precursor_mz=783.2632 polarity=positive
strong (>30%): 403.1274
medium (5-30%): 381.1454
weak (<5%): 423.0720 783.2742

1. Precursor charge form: [2M+Na]+
2. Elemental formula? C21H20N2O5
3. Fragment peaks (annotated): 403.1274 C21H20N2NaO5+
4. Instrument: Bruker timsTOF Pro 2
5. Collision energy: 20 eV
6. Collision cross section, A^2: 262.8
